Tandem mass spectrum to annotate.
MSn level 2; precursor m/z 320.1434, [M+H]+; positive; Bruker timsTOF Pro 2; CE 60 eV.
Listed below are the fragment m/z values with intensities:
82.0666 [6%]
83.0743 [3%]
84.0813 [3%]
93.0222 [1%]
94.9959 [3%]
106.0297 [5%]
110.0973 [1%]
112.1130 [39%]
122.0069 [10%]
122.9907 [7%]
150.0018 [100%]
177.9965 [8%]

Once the [M+H]+ adduct is accounted for, M = 320.1434 - 1.0073 = 319.1361 Da.
Mass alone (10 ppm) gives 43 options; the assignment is C16H21N3O2S, error +2.1 ppm, RDBE 8.
Main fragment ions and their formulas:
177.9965 C8H4NO2S+, loss of C8H18N2
150.0018 C7H4NOS+, loss of C9H18N2O
122.0069 C6H4NS+, loss of C10H18N2O2
112.1130 C7H14N+, loss of C9H8N2O2S
83.0743 C5H9N+, loss of C11H13N2O2S
82.0666 C5H8N+, loss of C11H14N2O2S
Pieces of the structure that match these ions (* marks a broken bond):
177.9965 *C(=O)c1cnc(-c2ccco2)s1
150.0018 *c1cnc(-c2ccco2)s1
112.1130 *CC1CCN(C)CC1
83.0743 *C1CCN(*)CC1
Formula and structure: C16H21N3O2S; n1cc(C(=O)N(C)CC2CCN(C)CC2)sc1-c1ccco1
